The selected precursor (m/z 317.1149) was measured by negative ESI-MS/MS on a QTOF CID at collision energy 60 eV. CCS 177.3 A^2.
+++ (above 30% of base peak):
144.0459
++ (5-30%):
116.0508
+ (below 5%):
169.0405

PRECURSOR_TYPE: [M-H]-. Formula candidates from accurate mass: C10H24Cl2N4O3 (-1.2 ppm), C16H18N2O5 (+1.9 ppm), C11H18F4N2O4 (+6.0 ppm), C11H16F2N6O3 (-9.5 ppm); 55 CHNOPSFCl formulas within 10 ppm. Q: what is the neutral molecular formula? C16H18N2O5. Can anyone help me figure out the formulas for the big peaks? 144.0459 C9H6NO-, 116.0508 C8H6N-. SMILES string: COCC(C)(CC(=O)O)NC(=O)c1cc2ccccc2c(=O)[nH]1.
